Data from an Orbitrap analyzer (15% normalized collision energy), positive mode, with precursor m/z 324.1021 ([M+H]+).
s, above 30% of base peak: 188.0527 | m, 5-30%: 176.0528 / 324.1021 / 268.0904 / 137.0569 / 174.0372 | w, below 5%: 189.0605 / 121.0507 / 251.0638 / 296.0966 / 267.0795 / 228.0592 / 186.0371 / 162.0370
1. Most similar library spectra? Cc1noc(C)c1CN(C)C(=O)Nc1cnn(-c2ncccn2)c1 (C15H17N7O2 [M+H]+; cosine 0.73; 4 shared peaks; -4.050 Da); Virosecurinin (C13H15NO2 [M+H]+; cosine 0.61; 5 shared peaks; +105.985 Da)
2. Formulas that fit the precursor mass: C9H20F3N3O2S2 (-0.2 ppm), C7H14F5N7S (-1.0 ppm), C15H13N7S (-1.5 ppm), C17H16F3NS (-2.3 ppm); 32 CHNOPSFCl formulas within 5 ppm
3. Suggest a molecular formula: C15H13N7S
4. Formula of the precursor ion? C15H14N7S+
5. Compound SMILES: c1ccc(-c2csc(CCNc3ccc4nnnn4n3)n2)cc1
